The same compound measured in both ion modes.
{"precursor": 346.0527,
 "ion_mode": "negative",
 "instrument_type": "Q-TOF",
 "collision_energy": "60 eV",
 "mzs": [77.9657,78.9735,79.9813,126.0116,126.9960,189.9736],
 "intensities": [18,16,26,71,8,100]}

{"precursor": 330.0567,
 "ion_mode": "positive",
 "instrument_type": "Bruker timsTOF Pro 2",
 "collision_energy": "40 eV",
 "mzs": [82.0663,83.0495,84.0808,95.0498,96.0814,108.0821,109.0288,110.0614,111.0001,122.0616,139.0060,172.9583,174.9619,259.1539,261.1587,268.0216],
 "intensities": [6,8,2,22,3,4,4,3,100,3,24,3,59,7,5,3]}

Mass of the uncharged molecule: 347.0600 from 346.0527 as [M-H]-, 347.0600 from 330.0567 as [M+H-H2O]+.
- Composition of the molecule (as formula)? C14H18ClNO5S
- Which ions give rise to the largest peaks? from the [M-H]- precursor, 189.9736 C6H5ClNO2S-; 79.9813 H2NO2S-; 78.9735 HNO2S-; 77.9657 NO2S-
- Which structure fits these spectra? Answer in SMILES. O=C(O)C(CNS(=O)(=O)c1ccc(Cl)cc1)C1CCOCC1
